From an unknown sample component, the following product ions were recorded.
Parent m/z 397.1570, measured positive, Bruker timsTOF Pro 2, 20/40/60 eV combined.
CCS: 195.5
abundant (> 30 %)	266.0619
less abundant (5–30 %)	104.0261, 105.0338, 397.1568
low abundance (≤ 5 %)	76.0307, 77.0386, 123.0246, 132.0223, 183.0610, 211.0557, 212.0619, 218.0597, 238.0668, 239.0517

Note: [M+H]+ assumed; M = 397.1570 - 1.0073 = 396.1497 Da.
Neutral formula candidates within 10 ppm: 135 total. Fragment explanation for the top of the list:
C16H25N6O2PS 0.0 ppm, 99%
C14H20N8O6 -2.2 ppm, 99%
C22H21FN2O4 +3.0 ppm, 100%
Assigned: C22H21FN2O4; ppm error +3.0; rings + double bonds 13.
Fragment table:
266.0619 C16H9FNO2+, loss of C6H13NO2
105.0338 C7H5O+, loss of C15H17FN2O3; benzoyl
104.0261 C7H4O+, loss of C15H18FN2O3
77.0386 C6H5+, loss of C16H17FN2O4; phenyl
76.0307 C6H4+, loss of C16H18FN2O4
Here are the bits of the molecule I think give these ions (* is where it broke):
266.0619 *C(=O)c1ccccc1-c1ncc(-c2ccc(F)cc2)o1
105.0338 *C(=O)c1ccccc1*
104.0261 *C(=O)c1ccccc1*
Structure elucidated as CCN(CC)C(=O)COC(=O)c1ccccc1-c1ncc(-c2ccc(F)cc2)o1; its formula is C22H21FN2O4.
